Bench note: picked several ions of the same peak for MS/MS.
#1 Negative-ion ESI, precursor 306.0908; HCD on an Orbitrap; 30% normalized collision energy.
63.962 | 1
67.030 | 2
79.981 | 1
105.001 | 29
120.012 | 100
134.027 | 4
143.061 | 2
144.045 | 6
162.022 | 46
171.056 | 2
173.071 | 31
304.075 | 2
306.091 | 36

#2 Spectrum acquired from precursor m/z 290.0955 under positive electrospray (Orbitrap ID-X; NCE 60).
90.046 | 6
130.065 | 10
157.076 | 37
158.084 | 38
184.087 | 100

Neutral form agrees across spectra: 307.0981 from 306.0908 as [M-H]-, 307.0988 from 290.0955 as [M+H-H2O]+.
Formula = C14H17N3O3S
Fragments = from the [M+H-H2O]+ precursor, 184.087 C11H10N3+, 158.084 C10H10N2+, 157.076 C10H9N2+, 90.046 C7H6+
Smiles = O=S(=O)(NCC(O)c1ccc(-n2cccn2)cc1)C1CC1
